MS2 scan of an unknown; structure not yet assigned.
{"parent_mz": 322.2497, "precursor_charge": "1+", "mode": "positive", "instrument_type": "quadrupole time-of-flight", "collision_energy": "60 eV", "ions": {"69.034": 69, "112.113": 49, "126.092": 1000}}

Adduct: [M+H]+
Neutral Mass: 321.2416
Fragments: 126.092 C7H12NO+, 112.113 C7H14N+, 69.034 C4H5O+
Formula: C18H31N3O2
Rdbe: 5
Smiles: C1CC1C(=O)N(CCN1CCCCC1)CCN(C)C(=O)C1CC1
